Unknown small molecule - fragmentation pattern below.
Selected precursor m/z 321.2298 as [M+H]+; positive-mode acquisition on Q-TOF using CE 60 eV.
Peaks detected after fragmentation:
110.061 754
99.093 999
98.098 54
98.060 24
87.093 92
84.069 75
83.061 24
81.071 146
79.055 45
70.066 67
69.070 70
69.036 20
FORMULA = C17H28N4O2
GROUPS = amide, primary amine, tertiary amine, piperazine
SMILES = Cc1nc(CN2CCN(C(=O)C3(CN)CCCC3)CC2)oc1C
